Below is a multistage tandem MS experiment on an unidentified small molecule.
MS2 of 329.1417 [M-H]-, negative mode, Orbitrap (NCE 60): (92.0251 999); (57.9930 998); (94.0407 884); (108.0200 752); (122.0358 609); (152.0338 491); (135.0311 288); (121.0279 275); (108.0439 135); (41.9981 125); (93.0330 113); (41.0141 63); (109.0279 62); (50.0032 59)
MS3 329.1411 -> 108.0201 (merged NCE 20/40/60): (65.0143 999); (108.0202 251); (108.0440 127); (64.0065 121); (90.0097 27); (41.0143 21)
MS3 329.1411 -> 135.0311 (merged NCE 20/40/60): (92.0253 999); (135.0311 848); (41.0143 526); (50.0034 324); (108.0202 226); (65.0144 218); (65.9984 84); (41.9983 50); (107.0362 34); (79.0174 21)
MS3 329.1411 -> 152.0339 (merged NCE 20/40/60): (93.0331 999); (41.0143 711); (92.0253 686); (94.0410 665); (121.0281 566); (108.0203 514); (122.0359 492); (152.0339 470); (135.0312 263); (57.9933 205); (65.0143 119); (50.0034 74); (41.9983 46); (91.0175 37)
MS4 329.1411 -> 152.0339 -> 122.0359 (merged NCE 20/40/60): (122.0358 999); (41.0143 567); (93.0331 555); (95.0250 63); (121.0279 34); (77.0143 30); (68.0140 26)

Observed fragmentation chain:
C17H18FN4O2- -(C13H16FNO)-> C4H2N3O-
C17H18FN4O2- -(C12H15FO)-> C5H3N4O-
C17H18FN4O2- -(C12H14F)-> C5H4N4O2- -(NO)-> C5H4N3O-
1. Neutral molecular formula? C17H19FN4O2
2. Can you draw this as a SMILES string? O=C(NO)c1cnc(NC2(c3cccc(F)c3)CCCCC2)nc1
